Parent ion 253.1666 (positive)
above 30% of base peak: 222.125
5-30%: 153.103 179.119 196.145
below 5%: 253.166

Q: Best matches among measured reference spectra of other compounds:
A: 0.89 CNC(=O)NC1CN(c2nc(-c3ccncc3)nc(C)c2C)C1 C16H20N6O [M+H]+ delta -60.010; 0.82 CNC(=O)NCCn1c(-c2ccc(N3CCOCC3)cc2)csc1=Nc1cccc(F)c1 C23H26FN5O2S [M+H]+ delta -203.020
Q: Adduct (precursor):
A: [M+H]+
Q: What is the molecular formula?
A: C12H20N4O2
Q: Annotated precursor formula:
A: C12H21N4O2+
Q: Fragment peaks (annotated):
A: 222.125 C11H16N3O2+; 179.119 C10H15N2O+; 153.103 C8H13N2O+
Q: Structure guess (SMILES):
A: CNC(=O)NCC1CCCCN1Cc1ccon1
Q: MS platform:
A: Bruker timsTOF Pro 2
Q: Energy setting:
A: 20 eV
Q: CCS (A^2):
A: 154.7
